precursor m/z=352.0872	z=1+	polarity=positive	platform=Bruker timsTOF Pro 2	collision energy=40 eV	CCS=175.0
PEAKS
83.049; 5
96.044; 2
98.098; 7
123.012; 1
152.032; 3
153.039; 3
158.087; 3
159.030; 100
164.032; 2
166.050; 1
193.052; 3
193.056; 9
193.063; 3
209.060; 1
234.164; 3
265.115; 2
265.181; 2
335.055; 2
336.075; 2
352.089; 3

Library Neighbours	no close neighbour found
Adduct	[M+Na]+
Neutral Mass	329.0976
Formula	C17H13F2N3O2
Precursor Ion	C17H13F2N3NaO2+
Fragments	159.030 C7H6NNaO2+
Groups	amide, benzene ring, pyrazole, aryl fluoride
Smiles	NC(=O)c1ccccc1OCc1ccn(-c2ccc(F)cc2F)n1
